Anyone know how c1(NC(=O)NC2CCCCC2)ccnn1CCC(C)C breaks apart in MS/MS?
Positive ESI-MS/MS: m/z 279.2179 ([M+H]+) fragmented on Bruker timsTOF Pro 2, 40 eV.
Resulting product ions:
71.0855 (30), 84.0557 (999), 110.0353 (204), 154.1346 (332), 180.1143 (64)
CCS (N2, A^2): 176.3
